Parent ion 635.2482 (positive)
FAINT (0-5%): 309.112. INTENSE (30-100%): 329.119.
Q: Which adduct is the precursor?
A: [2M+Na]+
Q: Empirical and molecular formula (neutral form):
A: C15H16F2N4O
Q: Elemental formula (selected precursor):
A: C30H32F4N8NaO2+
Q: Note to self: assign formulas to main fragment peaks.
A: 329.119 C15H16F2N4NaO+
Q: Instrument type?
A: Bruker timsTOF Pro 2
Q: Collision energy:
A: 40 eV
Q: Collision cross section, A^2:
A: 269.3
